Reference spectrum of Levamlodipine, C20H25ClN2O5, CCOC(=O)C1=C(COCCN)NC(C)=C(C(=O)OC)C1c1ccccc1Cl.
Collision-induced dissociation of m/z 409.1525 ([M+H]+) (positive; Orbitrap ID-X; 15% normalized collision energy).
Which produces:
abundant [>30%]	238.063 [C12H13ClNO2+],294.090 [C15H17ClNO3+]
less abundant [5-30%]	206.037 [C11H9ClNO+]
low abundance [<5%]	220.053 [C12H11ClNO+],377.127 [C19H22ClN2O4+]
